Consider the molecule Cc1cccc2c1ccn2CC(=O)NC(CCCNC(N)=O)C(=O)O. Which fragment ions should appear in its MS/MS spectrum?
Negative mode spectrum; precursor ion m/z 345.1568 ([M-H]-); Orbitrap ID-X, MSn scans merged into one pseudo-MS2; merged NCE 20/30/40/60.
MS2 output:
# m/z	интенсивность [%]	отнесение
131.082	100	C5H11N2O2-
302.149	54	C16H20N3O3-
156.056	17
258.160	17	C15H20N3O-
174.087	10	C6H12N3O3-
345.155	8	C17H21N4O4-
144.081	7	C10H10N-
130.066	6	C9H8N-
41.998	4	CNO-
155.048	3
328.128	2	C17H18N3O4-
